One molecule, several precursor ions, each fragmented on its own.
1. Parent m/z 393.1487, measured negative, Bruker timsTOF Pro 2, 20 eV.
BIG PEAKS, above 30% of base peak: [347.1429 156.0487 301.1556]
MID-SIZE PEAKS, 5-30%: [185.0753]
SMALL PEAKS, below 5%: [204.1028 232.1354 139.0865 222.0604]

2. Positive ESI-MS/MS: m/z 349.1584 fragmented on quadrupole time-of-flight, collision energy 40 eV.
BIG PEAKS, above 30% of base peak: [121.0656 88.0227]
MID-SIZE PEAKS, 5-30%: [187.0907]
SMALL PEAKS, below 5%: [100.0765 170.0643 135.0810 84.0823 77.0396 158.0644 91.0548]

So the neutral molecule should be 348.1505 from 393.1487 as [M+HCOO]-; 348.1511 from 349.1584 as [M+H]+.
Molecular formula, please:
C18H24N2O3S
Give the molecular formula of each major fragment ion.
from the [M+HCOO]- precursor, 347.1429 C18H23N2O3S-, 301.1556 C17H21N2O3-, 204.1028 C12H14NO2-, 185.0753 C8H13N2OS-, 156.0487 C7H10NOS-
Translate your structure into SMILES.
c1(OC)ccc(CCC(=O)N2CSCC2C(=O)NCC2CC2)cc1
